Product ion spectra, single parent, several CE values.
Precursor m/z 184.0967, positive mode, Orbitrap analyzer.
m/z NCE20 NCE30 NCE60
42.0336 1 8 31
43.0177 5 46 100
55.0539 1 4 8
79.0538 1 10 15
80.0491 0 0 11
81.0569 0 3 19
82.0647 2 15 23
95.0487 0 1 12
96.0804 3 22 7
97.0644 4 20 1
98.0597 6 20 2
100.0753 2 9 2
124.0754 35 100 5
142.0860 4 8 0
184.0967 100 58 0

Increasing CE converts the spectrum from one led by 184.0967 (C9H14NO3+) to one led by 43.0177 (C2H3O+).
- What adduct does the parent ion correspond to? [M+H]+
- Identify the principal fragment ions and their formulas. 124.0754 C7H10NO+, 98.0597 C5H8NO+, 96.0804 C6H10N+, 95.0487 C6H7O+, 82.0647 C5H8N+, 81.0569 C5H7N+, 80.0491 C5H6N+, 43.0177 C2H3O+
- Formula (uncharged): C9H13NO3
- Give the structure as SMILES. Cc1noc(C)c1C(C)CC(=O)O
